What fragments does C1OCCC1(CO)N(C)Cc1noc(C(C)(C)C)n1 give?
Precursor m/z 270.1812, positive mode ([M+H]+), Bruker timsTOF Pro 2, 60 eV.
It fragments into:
71.0504 13
83.0504 15
84.0822 5
86.0612 100
100.0766 3
101.0844 28
144.1034 2
CCS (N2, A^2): 167.1
